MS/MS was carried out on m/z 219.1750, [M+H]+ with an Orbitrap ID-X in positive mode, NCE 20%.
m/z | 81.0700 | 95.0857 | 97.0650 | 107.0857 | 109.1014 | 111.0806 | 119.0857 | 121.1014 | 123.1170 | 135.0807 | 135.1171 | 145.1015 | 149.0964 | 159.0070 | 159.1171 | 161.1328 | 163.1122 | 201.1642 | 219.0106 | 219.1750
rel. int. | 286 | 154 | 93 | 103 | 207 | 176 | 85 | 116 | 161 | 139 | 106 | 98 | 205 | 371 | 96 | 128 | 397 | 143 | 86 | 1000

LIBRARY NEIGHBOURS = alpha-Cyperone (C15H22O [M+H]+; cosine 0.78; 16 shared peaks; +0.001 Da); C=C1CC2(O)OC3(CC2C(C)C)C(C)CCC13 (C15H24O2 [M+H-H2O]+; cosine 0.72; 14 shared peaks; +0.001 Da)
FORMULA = C15H22O
PRECURSOR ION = C15H23O+
FRAGMENTS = 201.1642 C15H21+, 163.1122 C11H15O+, 149.0964 C10H13O+, 123.1170 C9H15+, 111.0806 C7H11O+, 109.1014 C8H13+, 95.0857 C7H11+, 81.0700 C6H9+
NEUTRAL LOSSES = H2O (water) to 201.1642
RDBE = 5
SMILES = O=C1C=C2CCC(C(=C)C)CC2(C)C(C)C1
NAME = Nootkatone
